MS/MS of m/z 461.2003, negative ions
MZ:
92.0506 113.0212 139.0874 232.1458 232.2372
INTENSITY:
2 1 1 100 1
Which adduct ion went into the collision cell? [M+HCOO]-. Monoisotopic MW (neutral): 416.2024. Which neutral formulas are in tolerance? C22H26F2N4O2 (-0.7 ppm), C24H29FO5 (+5.3 ppm), C20H36Cl2F2O2 (-9.5 ppm); 110 CHNOPSFCl formulas within 10 ppm. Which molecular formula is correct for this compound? C22H26F2N4O2. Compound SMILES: CC(NC(=O)NC1CCN(CC(=O)Nc2ccccc2)CC1)c1ccc(F)c(F)c1. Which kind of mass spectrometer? Bruker timsTOF Pro 2. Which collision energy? 40 eV. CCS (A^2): 214.5.
